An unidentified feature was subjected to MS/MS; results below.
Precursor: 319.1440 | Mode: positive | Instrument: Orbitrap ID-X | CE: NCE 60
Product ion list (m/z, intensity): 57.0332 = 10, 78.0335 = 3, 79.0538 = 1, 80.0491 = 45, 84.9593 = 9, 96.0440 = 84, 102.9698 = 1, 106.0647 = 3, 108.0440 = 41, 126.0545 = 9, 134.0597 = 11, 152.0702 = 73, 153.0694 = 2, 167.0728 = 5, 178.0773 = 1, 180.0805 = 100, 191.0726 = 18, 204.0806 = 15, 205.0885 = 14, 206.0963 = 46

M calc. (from [M+H]+): 319.1440 - 1.0073 = 318.1367 Da
Even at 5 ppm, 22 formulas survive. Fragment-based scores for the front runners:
C20H18N2O2 -0.3 ppm, 98%
C11H20FN6O2P -0.7 ppm, 94%
C10H16F2N8O2 +0.9 ppm, 91%
C12H22N4O4S +1.7 ppm, 96%
C13H15FN8O +4.5 ppm, 81%
Fragment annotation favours C20H18N2O2, with a -0.3 ppm error and RDBE of 13.
Observed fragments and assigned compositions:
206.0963 C15H12N+, loss of C5H7NO2
191.0726 C14H9N+, loss of C6H10NO2
180.0805 C13H10N+, loss of C7H9NO2
152.0702 C8H10NO2+, loss of C12H9N
108.0440 C6H6NO+, loss of C14H13NO
96.0440 C5H6NO+, loss of C15H13NO
80.0491 C5H6N+, loss of C15H13NO2
Pieces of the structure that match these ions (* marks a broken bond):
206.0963 *CC(*)Cn1c2ccccc2c2ccccc21
191.0726 *C(*)Cn1c2ccccc2c2ccccc21
180.0805 *Cn1c2ccccc2c2ccccc21
152.0702 *CC(O)COc1ccccn1
The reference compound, OC(COc1ccccn1)Cn1c2ccccc2c2ccccc21, has the formula C20H18N2O2.
